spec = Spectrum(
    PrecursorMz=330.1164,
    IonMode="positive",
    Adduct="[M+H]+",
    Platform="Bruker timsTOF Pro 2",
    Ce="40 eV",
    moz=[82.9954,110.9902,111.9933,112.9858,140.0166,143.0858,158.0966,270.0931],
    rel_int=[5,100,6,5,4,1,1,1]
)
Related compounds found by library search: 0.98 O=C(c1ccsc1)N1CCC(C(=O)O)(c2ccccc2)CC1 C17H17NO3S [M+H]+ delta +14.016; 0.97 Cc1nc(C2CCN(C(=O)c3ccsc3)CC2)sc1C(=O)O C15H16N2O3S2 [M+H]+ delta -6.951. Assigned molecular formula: C18H19NO3S. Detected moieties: ester, amide, methoxy, benzene ring, piperidine, thiophene. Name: methyl 4-phenyl-1-(thiophene-3-carbonyl)piperidine-4-carboxylate. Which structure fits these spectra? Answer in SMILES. COC(=O)C1(c2ccccc2)CCN(C(=O)c2ccsc2)CC1.
